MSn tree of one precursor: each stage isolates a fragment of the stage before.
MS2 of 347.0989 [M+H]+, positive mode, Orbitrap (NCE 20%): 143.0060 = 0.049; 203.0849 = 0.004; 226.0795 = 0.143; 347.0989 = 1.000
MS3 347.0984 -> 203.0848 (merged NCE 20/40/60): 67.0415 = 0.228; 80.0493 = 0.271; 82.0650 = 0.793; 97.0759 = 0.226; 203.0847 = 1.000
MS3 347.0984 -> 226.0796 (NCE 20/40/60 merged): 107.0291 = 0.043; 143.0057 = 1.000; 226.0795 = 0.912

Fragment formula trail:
C15H21ClFN2O2S+ -(C7H6ClF)-> C8H15N2O2S+
C15H21ClFN2O2S+ -(C3H7NO2S)-> C12H14ClFN+
{"formula": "C15H20ClFN2O2S", "smiles": "O=S(=O)(NC1CCCN(Cc2c(F)cccc2Cl)C1)C1CC1"}
